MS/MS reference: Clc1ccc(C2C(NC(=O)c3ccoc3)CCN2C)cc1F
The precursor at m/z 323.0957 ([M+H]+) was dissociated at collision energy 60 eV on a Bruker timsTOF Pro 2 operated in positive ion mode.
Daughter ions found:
95.013 = 100; 133.046 = 21; 134.053 = 34; 143.007 = 15; 146.053 = 17; 148.068 = 4; 149.064 = 4; 161.064 = 6; 162.072 = 8; 170.019 = 5; 175.080 = 16; 176.088 = 15; 177.094 = 9; 196.033 = 5; 210.050 = 5; 212.064 = 4
CCS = 175.5
